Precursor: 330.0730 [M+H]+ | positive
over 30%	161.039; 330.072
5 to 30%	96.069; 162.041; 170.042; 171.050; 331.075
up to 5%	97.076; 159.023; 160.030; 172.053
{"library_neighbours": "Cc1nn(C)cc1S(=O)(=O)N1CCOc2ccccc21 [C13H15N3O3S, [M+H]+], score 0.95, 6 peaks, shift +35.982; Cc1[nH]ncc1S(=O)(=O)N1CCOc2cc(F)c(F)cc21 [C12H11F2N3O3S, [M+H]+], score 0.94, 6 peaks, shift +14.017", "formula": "C13H13F2N3O3S", "groups": "aniline nitrogen, sulfonamide, benzene ring, pyrazole, aryl fluoride", "smiles": "Cc1c(S(=O)(=O)N2CCOc3c2ccc(F)c3F)cnn1C", "name": "4-[(1,5-dimethyl-1H-pyrazol-4-yl)sulfonyl]-7,8-difluoro-3,4-dihydro-2H-1,4-benzoxazine", "instrument": "Bruker timsTOF Pro 2", "collision_energy": "20 eV", "ccs": "168.3"}
